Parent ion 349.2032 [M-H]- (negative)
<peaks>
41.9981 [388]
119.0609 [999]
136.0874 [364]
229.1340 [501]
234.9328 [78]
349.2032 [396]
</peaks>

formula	C21H26N4O
precursor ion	C21H25N4O-
fragments	229.1340 C14H17N2O-; 136.0874 C7H10N3-; 119.0609 C7H7N2-; 41.9981 CNO-
diagnostic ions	41.9981 = cyanate
name	1-(4,5,6,7-tetrahydro-1H-1,3-benzodiazol-5-yl)-3-{tricyclo[8.2.1.0,3,8]trideca-3,5,7-trien-13-yl}urea
smiles	O=C(NC1CCc2nc[nH]c2C1)NC1C2CCC1Cc1ccccc1C2
instrument	Orbitrap ID-X
collision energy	30% (normalized)
